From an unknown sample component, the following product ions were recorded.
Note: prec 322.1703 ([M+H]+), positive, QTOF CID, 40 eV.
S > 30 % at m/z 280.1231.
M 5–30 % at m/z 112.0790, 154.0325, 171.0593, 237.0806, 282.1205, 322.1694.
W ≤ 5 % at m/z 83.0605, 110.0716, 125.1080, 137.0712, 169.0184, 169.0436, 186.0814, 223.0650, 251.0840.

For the [M+H]+ case the neutral comes to 322.1703 - 1.0073 = 321.1630 Da.
26 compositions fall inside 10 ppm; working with C15H23N5OS (+2.2 ppm; RDBE 7).
Product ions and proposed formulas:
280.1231 C12H18N5OS+, loss of propene (C3H6)
251.0840 C10H13N5OS+, loss of C5H11
237.0806 C10H13N4OS+, loss of C5H11N
223.0650 C9H11N4OS+, loss of C6H13N
83.0605 C4H7N2+, loss of C11H17N3OS
Putative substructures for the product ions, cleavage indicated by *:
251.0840 *Cc1cc(=O)n2nc(N3CCN(*)CC3)sc2n1
83.0605 *N1CCN(*)CC1
Annotation: C1CN(C(C)C)CCN1c1nn2c(=O)cc(CCC)nc2s1, C15H23N5OS
